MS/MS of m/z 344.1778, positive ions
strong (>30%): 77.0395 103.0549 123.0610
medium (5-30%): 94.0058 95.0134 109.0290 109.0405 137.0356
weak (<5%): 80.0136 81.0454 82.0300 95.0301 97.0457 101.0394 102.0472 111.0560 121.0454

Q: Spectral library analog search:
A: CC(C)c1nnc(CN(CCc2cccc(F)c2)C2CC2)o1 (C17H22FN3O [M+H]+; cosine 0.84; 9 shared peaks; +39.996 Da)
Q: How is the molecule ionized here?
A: [M+H]+
Q: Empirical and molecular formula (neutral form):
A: C19H22FN3O2
Q: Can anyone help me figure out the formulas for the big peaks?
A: 137.0356 C6H5N2O2+, 123.0610 C8H8F+, 80.0136 C4H2NO+
Q: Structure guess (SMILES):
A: Cn1nc(C(=O)N(CCc2ccc(F)cc2)C2CCCC2)ccc1=O
Q: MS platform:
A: Bruker timsTOF Pro 2
Q: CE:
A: 60 eV
Q: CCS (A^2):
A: 176.6
